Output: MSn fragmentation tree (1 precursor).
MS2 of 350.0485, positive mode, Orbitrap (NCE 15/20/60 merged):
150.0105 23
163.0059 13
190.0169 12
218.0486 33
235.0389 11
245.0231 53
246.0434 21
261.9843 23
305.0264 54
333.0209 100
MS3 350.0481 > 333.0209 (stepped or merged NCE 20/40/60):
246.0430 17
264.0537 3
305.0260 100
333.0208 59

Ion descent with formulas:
C14H13ClN5O2S+ -(H3N)-> C14H10ClN4O2S+
Adduct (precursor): [M+H]+
MolecularFormula: C14H12ClN5O2S
Name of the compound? HS38
Propose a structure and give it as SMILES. CC(Sc1nc2c(cnn2-c2cccc(Cl)c2)c(=O)[nH]1)C(N)=O
